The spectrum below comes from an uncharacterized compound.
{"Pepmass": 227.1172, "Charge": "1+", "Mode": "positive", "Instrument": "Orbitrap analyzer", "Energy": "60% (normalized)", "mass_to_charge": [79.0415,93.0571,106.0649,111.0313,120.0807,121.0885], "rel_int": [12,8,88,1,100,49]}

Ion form [M+H]+; neutral M computed as 227.1172 - 1.0073 = 226.1099.
formula_candidates=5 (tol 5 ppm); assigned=C14H14N2O; error=-3.0 ppm; rdbe=9
The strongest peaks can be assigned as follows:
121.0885 C8H11N+, loss of C6H4NO
120.0807 C8H10N+, loss of C6H5NO
106.0649 C7H8N+, loss of C7H7NO
79.0415 C5H5N+, loss of C9H10NO
Annotated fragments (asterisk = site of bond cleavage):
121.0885 *C(C)(C)c1cccnc1
120.0807 *C(C)(C)c1cccnc1
It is metyrapone, C14H14N2O; SMILES string CC(C)(C(=O)c1cccnc1)c1cccnc1.
To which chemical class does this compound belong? Organic oxygen compounds > Organooxygen compounds > Carbonyl compounds
